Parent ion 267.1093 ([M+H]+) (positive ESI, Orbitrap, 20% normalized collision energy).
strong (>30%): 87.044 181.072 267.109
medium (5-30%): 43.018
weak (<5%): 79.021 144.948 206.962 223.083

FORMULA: C11H14N4O4
CLASS: Organoheterocyclic compounds > Imidazopyrimidines > Purines and purine derivatives
SMILES: Cn1c(=O)c2c(ncn2CC2OCCO2)n(C)c1=O
NAME: Doxofylline
